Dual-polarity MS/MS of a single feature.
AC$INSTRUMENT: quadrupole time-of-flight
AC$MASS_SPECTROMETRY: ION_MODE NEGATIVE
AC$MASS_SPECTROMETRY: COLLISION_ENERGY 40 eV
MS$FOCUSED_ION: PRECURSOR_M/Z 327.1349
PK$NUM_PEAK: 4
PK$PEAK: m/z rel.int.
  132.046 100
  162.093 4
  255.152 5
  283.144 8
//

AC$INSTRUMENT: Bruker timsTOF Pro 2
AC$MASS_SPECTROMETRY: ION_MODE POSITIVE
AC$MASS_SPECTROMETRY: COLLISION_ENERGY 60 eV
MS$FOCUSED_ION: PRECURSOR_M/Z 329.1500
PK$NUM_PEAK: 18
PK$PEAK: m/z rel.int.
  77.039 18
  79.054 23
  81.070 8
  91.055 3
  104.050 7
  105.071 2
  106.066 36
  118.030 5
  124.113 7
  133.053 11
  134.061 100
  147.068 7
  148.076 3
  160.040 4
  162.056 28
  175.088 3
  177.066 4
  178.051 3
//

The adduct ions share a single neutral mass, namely 328.1422 from 327.1349 as [M-H]-; 328.1427 from 329.1500 as [M+H]+.
FORMULA: C18H20N2O4
FRAGMENTS: from the [M+H]+ precursor, 162.056 C9H8NO2+, 134.061 C8H8NO+, 106.066 C7H8N+, 79.054 C6H7+, 77.039 C6H5+
SMILES: Cc1ccc2oc(C(=O)N3C(C(=O)O)CC4CCCCC43)cc2n1
